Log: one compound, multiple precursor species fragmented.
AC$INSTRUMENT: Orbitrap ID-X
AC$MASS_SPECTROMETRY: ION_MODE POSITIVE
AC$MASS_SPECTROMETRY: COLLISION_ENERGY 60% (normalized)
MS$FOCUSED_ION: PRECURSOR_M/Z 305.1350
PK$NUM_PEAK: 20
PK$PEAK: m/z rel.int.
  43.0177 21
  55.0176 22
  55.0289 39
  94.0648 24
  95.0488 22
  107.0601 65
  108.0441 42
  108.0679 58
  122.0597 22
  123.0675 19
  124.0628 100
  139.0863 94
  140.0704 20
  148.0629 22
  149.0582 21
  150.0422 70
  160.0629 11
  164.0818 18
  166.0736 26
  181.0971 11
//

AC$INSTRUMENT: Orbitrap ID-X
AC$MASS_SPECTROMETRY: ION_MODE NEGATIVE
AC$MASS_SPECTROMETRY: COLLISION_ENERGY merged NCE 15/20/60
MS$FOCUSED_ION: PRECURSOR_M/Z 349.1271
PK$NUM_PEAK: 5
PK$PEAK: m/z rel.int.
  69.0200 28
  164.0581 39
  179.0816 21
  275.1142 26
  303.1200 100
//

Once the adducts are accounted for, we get 304.1277 from 305.1350 as [M+H]+; 304.1289 from 349.1271 as [M+HCOO]-.
Question: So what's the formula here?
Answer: C13H16N6O3
Question: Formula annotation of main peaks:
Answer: from the [M+H]+ precursor, 166.0736 C8H10N2O2+, 139.0863 C7H11N2O+, 108.0679 C6H8N2+, 107.0601 C6H7N2+, 94.0648 C6H8N+
Question: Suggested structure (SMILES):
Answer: COc1ccc(NC(C)=O)cc1NC(=O)CCn1cnnn1
